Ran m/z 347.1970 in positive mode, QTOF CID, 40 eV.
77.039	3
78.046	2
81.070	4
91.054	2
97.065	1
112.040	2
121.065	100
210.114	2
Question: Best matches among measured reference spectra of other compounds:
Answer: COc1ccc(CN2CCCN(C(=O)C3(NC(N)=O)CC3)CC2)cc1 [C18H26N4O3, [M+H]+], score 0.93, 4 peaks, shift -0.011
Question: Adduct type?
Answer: [M+H]+
Question: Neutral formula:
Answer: C19H26N2O4
Question: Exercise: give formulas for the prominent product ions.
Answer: 121.065 C8H9O+, 81.070 C6H9+
Question: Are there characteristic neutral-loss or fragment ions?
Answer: 121.065 = methoxybenzyl, 91.054 = benzyl/tropylium, 77.039 = phenyl
Question: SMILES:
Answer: COc1ccc(CN2CC(C(=O)NCCC3CCCO3)CC2=O)cc1
